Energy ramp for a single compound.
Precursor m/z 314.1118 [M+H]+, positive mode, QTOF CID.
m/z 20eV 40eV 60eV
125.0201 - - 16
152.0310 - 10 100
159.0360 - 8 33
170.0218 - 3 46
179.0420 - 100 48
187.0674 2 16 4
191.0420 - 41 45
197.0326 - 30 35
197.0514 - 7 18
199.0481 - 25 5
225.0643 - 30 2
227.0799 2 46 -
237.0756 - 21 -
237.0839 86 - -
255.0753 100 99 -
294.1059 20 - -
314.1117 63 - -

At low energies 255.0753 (C12H10F3N2O+) dominates the spectrum; 152.0310 (C8H4F2N+) does so at high energies.
Fragments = 294.1059 C14H14F2N3O2+; 255.0753 C12H10F3N2O+; 237.0839 C12H11F2N2O+; 227.0799 C11H10F3N2+; 225.0643 C11H8F3N2+; 199.0481 C9H6F3N2+; 197.0326 C9H4F3N2+; 191.0420 C10H5F2N2+
Formula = C14H14F3N3O2
Smiles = N(C)C(=O)C1CN(c2ccc(C(F)(F)F)c(C#N)c2)CCO1
Name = 4-[3-cyano-4-(trifluoromethyl)phenyl]-N-methylmorpholine-2-carboxamide
